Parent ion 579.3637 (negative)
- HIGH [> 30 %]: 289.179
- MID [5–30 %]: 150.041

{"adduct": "[2M-H]-", "formula": "C14H22N6O", "fragments": "289.179 C14H21N6O-, 150.041 C5H4N5O-", "smiles": "C1CN(CC(C)Nc2nc(=O)c3cn[nH]c3[nH]2)CCC1C", "instrument": "Bruker timsTOF Pro 2", "collision_energy": "stepped 20/40/60 eV", "ccs": "238.9"}
